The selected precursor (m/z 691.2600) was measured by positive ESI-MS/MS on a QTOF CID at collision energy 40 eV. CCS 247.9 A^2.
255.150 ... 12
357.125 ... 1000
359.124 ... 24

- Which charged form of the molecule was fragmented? [2M+Na]+
- Which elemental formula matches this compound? C17H22N2O3S
- Total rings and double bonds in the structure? 8
